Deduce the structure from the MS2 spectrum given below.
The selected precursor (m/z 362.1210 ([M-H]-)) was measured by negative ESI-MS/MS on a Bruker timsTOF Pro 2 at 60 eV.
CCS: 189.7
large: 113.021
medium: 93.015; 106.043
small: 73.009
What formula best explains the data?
C19H19F2NO4
Give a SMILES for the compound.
COc1ccc(CC(=O)N(CCC(=O)O)Cc2ccc(F)c(F)c2)cc1
Proper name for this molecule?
3-{N-[(3,4-difluorophenyl)methyl]-2-(4-methoxyphenyl)acetamido}propanoic acid
